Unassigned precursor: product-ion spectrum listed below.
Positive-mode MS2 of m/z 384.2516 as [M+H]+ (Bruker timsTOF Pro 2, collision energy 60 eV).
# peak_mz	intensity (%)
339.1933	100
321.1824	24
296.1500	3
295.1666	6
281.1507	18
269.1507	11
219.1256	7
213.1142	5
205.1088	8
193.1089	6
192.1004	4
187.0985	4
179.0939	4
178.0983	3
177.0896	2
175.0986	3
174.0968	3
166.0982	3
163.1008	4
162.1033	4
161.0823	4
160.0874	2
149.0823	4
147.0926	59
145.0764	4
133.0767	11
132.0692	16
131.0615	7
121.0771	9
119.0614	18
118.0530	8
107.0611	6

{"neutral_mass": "383.2434", "precursor_ion": "C20H30N7O+", "fragments": "339.1933 C18H23N6O+; 321.1824 C18H21N6+; 281.1507 C15H17N6+; 269.1507 C14H17N6+; 147.0926 C9H11N2+; 133.0767 C8H9N2+; 132.0692 C8H8N2+; 119.0614 C7H7N2+", "neutral_losses": "C2H7N (dimethylamine or ethylamine) to 339.1933", "formula": "C20H29N7O", "rdbe": "10", "groups": "alcohol, tertiary amine, aniline nitrogen, piperidine, pyrrolidine, pyrimidine", "smiles": "CN(C)CC1CC(O)CN1c1cc(N2CCC(c3ncccn3)CC2)ncn1"}
